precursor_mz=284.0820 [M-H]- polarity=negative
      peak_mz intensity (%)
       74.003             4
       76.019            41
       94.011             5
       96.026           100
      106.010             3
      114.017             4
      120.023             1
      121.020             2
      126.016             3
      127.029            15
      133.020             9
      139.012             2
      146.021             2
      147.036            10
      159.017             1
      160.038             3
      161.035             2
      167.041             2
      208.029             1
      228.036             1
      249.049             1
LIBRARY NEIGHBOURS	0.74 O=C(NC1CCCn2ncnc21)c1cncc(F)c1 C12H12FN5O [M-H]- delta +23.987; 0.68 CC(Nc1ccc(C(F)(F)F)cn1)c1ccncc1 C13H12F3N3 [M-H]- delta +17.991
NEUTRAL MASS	285.0889
FORMULA	C13H11F4N3
RDBE	8
SMILES	CC(Nc1ccc(C(F)(F)F)cn1)c1cncc(F)c1
INSTRUMENT	Bruker timsTOF Pro 2
COLLISION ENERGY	60 eV
CCS	158.4
